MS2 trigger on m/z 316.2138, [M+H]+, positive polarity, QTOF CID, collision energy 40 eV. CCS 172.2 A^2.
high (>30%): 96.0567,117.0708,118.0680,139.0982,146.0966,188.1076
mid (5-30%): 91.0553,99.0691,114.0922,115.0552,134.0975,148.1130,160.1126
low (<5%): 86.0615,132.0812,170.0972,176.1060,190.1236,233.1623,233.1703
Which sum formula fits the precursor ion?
C17H26N5O+
Annotate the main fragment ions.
188.1076 C12H14NO+, 146.0966 C10H12N+, 139.0982 C6H11N4+, 117.0708 C9H9+, 96.0567 C4H6N3+
Interpret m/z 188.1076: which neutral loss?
C5H12N4
Diagnostic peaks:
91.0553 = benzyl/tropylium
What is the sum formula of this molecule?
C17H25N5O
IHD?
8
What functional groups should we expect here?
tertiary amine, benzene ring, morpholine
Connectivity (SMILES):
CN(Cc1nncn1C)CC1OCCN(C)C1c1ccccc1
